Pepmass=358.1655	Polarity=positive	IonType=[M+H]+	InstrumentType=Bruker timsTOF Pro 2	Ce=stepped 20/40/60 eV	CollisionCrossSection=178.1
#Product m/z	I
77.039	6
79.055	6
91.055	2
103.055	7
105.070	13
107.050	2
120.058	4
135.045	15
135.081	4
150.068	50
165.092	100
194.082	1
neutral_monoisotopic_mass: 357.1576. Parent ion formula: C20H24NO5+. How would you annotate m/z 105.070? C8H9+. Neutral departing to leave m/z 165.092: C10H11NO3. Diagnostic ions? 77.039 = phenyl. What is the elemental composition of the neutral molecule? C20H23NO5. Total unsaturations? 10. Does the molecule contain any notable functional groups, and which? carboxylic acid; amide; methoxy; benzene ring. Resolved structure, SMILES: COc1ccc(OC)c(C(C)NC(=O)CCc2ccc(C(=O)O)cc2)c1. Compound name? 4-(2-{[1-(2,5-dimethoxyphenyl)ethyl]carbamoyl}ethyl)benzoic acid.
